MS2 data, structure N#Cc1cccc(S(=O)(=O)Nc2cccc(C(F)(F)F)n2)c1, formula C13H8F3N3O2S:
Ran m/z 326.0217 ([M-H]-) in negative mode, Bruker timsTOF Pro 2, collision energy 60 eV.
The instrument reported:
68.996 6 CF3-
91.030 54 C5H3N2-
118.030 9
139.011 2 C6HF2N2-
141.046 3
159.018 17 C6H2F3N2-
161.033 100 C6H4F3N2-
165.046 8
190.041 6
192.056 6
200.026 3
220.031 2
260.044 10
CCS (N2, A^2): 161.9
